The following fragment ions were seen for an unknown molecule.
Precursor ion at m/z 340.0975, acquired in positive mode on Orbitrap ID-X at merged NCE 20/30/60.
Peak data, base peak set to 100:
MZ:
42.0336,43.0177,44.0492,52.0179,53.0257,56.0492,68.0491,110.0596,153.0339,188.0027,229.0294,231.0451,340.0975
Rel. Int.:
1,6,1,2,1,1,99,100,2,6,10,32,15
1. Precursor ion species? [M+H]+
2. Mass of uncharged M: 339.0905
3. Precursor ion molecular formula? C16H20Cl2N3O+
4. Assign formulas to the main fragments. 231.0451 C10H13Cl2N2+; 229.0294 C10H11Cl2N2+; 188.0027 C8H8Cl2N+; 110.0596 C6H8NO+; 68.0491 C4H6N+
5. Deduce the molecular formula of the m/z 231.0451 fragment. C10H13Cl2N2+
6. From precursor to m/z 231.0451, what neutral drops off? C6H7NO
7. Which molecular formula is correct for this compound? C16H19Cl2N3O
8. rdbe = 8
9. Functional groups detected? tertiary amine; aniline nitrogen; benzene ring; piperazine; aryl chloride
10. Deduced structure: Cc1noc(C)c1CN1CCN(c2cccc(Cl)c2Cl)CC1
